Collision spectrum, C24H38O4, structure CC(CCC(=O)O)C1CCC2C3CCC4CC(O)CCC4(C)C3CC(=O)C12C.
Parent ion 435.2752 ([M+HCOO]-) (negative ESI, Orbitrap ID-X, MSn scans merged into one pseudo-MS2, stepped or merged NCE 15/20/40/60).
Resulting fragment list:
• 44.998 | 19 [CHO2-]
• 389.268 | 100 [C24H37O4-]
• 435.274 | 3
